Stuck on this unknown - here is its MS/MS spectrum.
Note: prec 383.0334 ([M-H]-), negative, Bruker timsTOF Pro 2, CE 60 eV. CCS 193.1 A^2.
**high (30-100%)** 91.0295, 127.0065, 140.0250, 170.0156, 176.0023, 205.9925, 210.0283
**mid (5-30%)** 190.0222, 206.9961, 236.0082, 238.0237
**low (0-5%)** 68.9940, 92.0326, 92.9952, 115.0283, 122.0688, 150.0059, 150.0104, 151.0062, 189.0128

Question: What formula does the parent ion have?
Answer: C16H8ClF4N4O-
Question: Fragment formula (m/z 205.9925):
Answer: C9H2ClFN3-
Question: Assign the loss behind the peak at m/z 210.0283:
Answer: C7H5ClFNO
Question: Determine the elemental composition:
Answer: C16H9ClF4N4O
Question: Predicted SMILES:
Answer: O=C(Nc1ccc(F)cc1)c1cnn(-c2ncccc2Cl)c1C(F)(F)F
